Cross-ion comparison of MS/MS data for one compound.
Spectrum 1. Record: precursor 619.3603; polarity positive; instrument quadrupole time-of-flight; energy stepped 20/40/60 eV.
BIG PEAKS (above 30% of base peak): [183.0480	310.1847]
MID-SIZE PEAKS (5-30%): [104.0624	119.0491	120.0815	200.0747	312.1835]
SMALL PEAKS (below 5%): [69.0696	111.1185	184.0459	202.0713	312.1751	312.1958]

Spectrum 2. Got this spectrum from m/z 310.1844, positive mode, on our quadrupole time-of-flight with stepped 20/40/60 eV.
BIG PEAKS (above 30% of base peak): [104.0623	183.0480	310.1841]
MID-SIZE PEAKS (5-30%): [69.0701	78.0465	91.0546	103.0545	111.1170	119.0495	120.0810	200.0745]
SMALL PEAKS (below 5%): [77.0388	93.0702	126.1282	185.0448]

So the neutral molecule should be 309.1765 from 619.3603 as [2M+H]+, 309.1771 from 310.1844 as [M+H]+.
Anyone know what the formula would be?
C17H27NO2S
Determine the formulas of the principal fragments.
from the [2M+H]+ precursor, 310.1847 C17H28NO2S+; 200.0747 C9H14NO2S+; 183.0480 C9H11O2S+; 120.0815 C8H10N+; 104.0624 C8H8+
Candidate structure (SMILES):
CC1CCC(NCc2ccc(CS(C)(=O)=O)cc2)CC1C
